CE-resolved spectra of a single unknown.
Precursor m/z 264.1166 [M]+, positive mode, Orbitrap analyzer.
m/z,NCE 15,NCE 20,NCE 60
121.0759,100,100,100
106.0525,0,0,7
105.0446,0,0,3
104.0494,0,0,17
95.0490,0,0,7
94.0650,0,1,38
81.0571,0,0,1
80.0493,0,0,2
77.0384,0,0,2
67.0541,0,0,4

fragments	121.0759 C7H9N2+; 104.0494 C7H6N+; 94.0650 C6H8N+
formula	C13H18N3OS+
smiles	Cc1ccc(C[n+]2csc(CCO)c2C)c(N)n1
